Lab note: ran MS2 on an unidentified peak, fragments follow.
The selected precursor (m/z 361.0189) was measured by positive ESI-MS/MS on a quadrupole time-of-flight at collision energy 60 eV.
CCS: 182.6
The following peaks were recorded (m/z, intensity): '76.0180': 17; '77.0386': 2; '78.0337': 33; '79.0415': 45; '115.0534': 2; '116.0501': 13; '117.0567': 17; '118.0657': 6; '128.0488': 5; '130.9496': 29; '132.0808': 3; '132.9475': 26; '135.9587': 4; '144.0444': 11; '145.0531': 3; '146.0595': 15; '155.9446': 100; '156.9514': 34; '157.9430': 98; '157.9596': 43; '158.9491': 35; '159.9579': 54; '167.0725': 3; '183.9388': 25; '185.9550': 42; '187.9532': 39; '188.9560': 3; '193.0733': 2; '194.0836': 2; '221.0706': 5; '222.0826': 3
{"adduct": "[M+H]+", "formula": "C16H13BrN2O3", "groups": "ester; amide; methoxy; benzene ring; pyridine; aryl bromide", "smiles": "c1c(Br)cncc1C(=O)N1CCc2cc(C(=O)OC)ccc21", "name": "methyl 1-(5-bromopyridine-3-carbonyl)-2,3-dihydro-1H-indole-5-carboxylate"}
